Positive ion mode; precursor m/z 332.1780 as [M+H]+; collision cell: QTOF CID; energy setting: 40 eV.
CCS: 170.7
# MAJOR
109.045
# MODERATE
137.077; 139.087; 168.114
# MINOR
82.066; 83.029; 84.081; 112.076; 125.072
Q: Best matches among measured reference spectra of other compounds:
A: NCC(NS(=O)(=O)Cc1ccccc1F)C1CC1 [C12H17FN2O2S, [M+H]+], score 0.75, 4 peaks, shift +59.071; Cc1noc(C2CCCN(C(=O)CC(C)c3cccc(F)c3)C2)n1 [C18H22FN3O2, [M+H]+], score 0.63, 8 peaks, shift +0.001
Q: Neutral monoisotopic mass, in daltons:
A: 331.1696
Q: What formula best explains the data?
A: C18H22FN3O2
Q: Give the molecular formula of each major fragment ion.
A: 137.077 C9H10F+; 109.045 C7H6F+; 84.081 C5H10N+
Q: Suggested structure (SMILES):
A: Cc1noc(C2CCCN(C(=O)C(C)Cc3cccc(F)c3)C2)n1
